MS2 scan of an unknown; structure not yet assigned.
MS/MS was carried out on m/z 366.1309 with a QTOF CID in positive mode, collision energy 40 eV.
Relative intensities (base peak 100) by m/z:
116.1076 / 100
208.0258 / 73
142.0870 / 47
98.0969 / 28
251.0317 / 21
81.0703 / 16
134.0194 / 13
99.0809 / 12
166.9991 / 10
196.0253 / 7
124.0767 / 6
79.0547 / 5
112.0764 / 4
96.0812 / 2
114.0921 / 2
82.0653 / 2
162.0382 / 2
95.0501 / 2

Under [M+H]+, neutral M equals 366.1309 - 1.0073 = 365.1236 Da.
Formula: C17H23N3O2S2, +1.2 ppm, RDBE 8 (one of 100 candidates at 10 ppm).
Can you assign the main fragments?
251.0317 C11H11N2OS2+, loss of C6H13NO
208.0258 C10H10NS2+, loss of C7H14N2O2
196.0253 C9H10NS2+, loss of C8H14N2O2
142.0870 C7H12NO2+, loss of C10H12N2S2
124.0767 C7H10NO+, loss of C10H14N2OS2
116.1076 C6H14NO+, loss of C11H10N2OS2
99.0809 C6H11O+, loss of C11H13N3OS2
98.0969 C6H12N+, loss of C11H12N2O2S2
81.0703 C6H9+, loss of C11H15N3O2S2
Matched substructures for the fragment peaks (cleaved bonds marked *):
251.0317 *C(=O)NCCc1ccc(-c2csc(C)n2)s1
208.0258 *CCc1ccc(-c2csc(C)n2)s1
196.0253 *Cc1ccc(-c2csc(C)n2)s1
142.0870 *C(=O)N1CCC(CO)CC1
The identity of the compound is c1(CCNC(=O)N2CCC(CO)CC2)ccc(-c2csc(C)n2)s1, formula C17H23N3O2S2.
